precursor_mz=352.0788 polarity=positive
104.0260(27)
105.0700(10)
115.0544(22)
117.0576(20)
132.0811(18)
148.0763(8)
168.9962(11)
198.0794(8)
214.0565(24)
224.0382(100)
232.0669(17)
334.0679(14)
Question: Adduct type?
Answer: [M+H]+
Question: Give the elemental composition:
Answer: C15H17N3O3S2
Question: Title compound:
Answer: 3-(cyclopropylsulfamoyl)-N-(4,5-dimethyl-1,3-thiazol-2-yl)benzamide
Question: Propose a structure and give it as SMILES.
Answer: Cc1nc(NC(=O)c2cccc(S(=O)(=O)NC3CC3)c2)sc1C
Question: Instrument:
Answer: Bruker timsTOF Pro 2
Question: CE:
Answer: 40 eV
Question: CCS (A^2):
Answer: 187.3
